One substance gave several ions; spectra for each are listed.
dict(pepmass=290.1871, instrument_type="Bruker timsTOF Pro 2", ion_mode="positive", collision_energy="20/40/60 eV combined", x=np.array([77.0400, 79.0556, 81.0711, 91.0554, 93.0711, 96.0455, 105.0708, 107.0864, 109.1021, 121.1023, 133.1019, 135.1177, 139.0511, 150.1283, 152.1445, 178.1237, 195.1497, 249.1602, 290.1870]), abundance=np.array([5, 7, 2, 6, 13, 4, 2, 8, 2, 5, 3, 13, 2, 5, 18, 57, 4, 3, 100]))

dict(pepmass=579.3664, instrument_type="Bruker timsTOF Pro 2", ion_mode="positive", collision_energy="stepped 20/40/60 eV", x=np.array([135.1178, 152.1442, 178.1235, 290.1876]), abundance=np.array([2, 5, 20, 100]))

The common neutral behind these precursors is 289.1798 from 290.1871 as [M+H]+, 289.1796 from 579.3664 as [2M+H]+.
1. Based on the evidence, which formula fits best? C16H23N3O2
2. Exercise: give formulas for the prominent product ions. from the [2M+H]+ precursor, 290.1876 C16H24N3O2+; 178.1235 C11H16NO+; 152.1442 C10H18N+
3. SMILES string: C1C2C3CCC(CC3)C2CN1C(=O)NCc1cc(C)no1
4. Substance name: N-[(3-methyl-1,2-oxazol-5-yl)methyl]-4-azatricyclo[5.2.2.0,2,6]undecane-4-carboxamide
